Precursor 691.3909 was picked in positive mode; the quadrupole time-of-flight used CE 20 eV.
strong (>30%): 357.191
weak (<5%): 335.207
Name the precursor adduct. [2M+Na]+
Best-fit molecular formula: C17H26N4O3
Formula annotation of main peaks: 357.191 C17H26N4NaO3+
